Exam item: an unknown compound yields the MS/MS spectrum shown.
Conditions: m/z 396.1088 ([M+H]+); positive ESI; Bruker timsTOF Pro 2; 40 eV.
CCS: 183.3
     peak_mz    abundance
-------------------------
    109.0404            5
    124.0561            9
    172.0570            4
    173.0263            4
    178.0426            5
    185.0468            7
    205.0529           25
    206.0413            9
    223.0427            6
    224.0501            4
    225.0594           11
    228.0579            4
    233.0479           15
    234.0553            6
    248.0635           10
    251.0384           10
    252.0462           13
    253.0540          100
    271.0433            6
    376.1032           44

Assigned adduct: [M+H]+. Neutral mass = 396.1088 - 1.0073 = 395.1015 Da.
Only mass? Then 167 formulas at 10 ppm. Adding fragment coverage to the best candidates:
C13H15FN9O3P -1.1 ppm, 100%
C18H17F3N3O2P +1.2 ppm, 100%
C17H13F4N5O2 +2.5 ppm, 100%
Equal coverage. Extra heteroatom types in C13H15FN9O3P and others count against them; C17H13F4N5O2 stands (+2.5 ppm, RDBE 12).
Subformula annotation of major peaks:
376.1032 C17H13F3N5O2+, loss of hydrogen fluoride (FH)
253.0540 C10H7F2N4O2+, loss of C7H7F2N
251.0384 C10H5F2N4O2+, loss of C7H9F2N
248.0635 C12H8F2N3O+, loss of C5H6F2N2O
233.0479 C10H6FN4O2+, loss of C7H8F3N
Assigned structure C(=O)(c1cnn(-c2ccc(OC)nn2)c1C(F)(F)F)N(C)c1ccc(F)cc1; molecular formula C17H13F4N5O2.
